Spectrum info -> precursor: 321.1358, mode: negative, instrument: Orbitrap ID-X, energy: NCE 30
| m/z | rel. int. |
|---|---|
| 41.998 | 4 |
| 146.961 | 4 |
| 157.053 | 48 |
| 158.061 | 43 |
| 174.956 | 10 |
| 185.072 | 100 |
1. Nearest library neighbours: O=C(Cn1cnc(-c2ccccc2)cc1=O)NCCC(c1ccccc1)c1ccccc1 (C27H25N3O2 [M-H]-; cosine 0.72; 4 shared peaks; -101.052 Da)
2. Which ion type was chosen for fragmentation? [M-H]-
3. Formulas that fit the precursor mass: C18H18N4O2 (+0.3 ppm), C10H20ClFN8O (-0.6 ppm), C11H23F4N2O2P (-0.8 ppm), C14H23FO7 (+0.9 ppm), C13H21F3N4S (-2.6 ppm); 20 CHNOPSFCl formulas within 5 ppm
4. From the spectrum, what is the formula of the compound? C18H18N4O2
5. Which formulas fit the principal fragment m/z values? 185.072 C11H9N2O-; 41.998 CNO-
6. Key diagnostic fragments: 41.998 = cyanate
7. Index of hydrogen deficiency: 12
8. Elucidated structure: O=C(Cn1cc(-c2ccccc2)ncc1=O)NCCn1cccc1
